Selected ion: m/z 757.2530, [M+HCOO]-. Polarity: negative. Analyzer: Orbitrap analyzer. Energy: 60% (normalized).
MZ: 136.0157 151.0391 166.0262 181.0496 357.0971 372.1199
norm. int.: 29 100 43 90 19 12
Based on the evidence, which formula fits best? C33H44O17. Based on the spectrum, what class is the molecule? Lignans, neolignans and related compounds / Lignan glycosides. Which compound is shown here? (+)-Medioresinol Di-O-. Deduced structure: COc1cc(C2OCC3C(c4cc(OC)c(OC5OC(CO)C(O)C(O)C5O)c(OC)c4)OCC23)ccc1OC1OC(CO)C(O)C(O)C1O. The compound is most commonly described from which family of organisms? Araliaceae.
